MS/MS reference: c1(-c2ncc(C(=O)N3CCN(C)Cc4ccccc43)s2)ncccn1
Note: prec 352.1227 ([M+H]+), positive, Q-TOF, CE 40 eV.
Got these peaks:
small peaks (up to 5%): 161.108; 178.043; 219.071; 245.050 | mid-size peaks (5 to 30%): 117.058; 132.045; 162.115; 164.028; 176.028; 192.005; 228.113; 247.065; 295.065 | big peaks (over 30%): 132.081; 162.013; 190.008
CCS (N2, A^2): 184.2
